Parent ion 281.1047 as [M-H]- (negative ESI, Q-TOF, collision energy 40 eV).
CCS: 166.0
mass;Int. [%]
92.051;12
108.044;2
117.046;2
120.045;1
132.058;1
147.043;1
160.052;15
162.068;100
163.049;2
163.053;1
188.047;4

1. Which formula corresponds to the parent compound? C15H14N4O2
2. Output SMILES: Cc1ncccc1C(=O)Nc1ncnc2oc(C)c(C)c12
3. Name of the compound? N-{5,6-dimethylfuro[2,3-d]pyrimidin-4-yl}-2-methylpyridine-3-carboxamide
